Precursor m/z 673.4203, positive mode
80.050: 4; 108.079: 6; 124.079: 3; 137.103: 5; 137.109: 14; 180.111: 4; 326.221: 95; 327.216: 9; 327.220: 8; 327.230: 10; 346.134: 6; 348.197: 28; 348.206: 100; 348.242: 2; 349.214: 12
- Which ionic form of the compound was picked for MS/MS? [2M+Na]+
- Neutral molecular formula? C20H27N3O
- Can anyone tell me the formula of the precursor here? C40H54N6NaO2+
- Annotation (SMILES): CC(c1cccnc1)N(C)C(=O)NC(C)C(C)(C)c1ccccc1
- Instrument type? Bruker timsTOF Pro 2
- Collision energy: 20/40/60 eV combined
